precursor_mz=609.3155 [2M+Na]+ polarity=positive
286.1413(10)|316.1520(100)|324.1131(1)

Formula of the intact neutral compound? C16H23NO4. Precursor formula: C32H46N2NaO8+. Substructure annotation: amide; alcohol; benzene ring. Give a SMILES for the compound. CCC(CC)(CO)CNC(=O)c1ccc2c(c1)COCO2. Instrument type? Bruker timsTOF Pro 2. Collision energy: 40 eV. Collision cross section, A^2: 252.1.
